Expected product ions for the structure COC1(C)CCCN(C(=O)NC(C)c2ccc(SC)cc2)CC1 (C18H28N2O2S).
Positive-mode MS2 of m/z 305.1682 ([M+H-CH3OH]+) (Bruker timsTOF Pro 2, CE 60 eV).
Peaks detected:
strong (>30%): 136.0347 [C8H8S+] 104.0625 [C8H8+] 135.0270 [C8H7S+] 103.0552 [C8H7+]
medium (5-30%): 91.0546 [C7H7+] 151.0579 [C9H11S+] 78.0465 [C6H6+] 77.0389 [C6H5+] 138.0309
weak (<5%): 102.0475 [C8H6+] 67.0545 [C5H7+] 96.0814 [C6H10N+]
